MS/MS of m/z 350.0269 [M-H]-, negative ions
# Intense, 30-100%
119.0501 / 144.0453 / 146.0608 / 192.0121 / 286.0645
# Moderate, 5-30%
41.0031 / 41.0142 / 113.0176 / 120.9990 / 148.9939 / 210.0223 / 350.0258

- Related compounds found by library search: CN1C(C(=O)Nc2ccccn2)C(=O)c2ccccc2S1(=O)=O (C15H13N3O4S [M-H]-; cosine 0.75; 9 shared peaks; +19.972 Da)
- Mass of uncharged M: 351.0347
- Predicted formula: C14H13N3O4S2
- how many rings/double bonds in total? 10
- Can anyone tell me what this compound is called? meloxicam
- Output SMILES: Cc1cnc(NC(=O)C2=C(O)c3ccccc3S(=O)(=O)N2C)s1
- Instrument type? Orbitrap ID-X, MSn scans merged into one pseudo-MS2
- CE: stepped or merged NCE 20/30/40/60
